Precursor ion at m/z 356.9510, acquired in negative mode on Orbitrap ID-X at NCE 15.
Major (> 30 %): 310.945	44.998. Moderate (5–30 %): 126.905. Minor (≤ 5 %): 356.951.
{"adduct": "[M+HCOO]-", "neutral_mass": "311.9526", "formula": "C8H10ClIN2O", "smiles": "CC(CO)Nc1cc(I)c(Cl)cn1"}
